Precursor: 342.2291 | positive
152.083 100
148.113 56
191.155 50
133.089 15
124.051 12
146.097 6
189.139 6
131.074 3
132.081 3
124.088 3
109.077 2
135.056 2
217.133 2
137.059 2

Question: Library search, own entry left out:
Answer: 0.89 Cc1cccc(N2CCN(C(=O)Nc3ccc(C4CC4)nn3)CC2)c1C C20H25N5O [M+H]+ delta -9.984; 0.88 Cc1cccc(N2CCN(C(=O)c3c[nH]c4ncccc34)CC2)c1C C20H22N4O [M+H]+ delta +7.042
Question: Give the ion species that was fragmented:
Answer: [M+H]+
Question: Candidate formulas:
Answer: C19H27N5O (+0.8 ppm), C11H31N7O3S (+2.7 ppm), C14H27F4N5 (+4.6 ppm), C18H31NO5 (+4.7 ppm), C12H32N5O4P (+7.7 ppm); 19 CHNOPSFCl formulas within 10 ppm
Question: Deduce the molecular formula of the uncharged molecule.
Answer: C19H27N5O
Question: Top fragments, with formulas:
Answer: 191.155 C12H19N2+; 152.083 C7H10N3O+; 148.113 C10H14N+; 133.089 C9H11N+; 124.051 C5H6N3O+
Question: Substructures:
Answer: aniline nitrogen; urea; benzene ring; piperazine; pyrazole
Question: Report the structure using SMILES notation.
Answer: CCc1nn(C)cc1NC(=O)N1CCN(c2cc(C)ccc2C)CC1
Question: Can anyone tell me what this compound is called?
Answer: 4-(2,5-dimethylphenyl)-N-(3-ethyl-1-methyl-1H-pyrazol-4-yl)piperazine-1-carboxamide
Question: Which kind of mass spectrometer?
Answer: Bruker timsTOF Pro 2
Question: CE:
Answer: 40 eV
Question: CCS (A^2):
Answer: 188.8
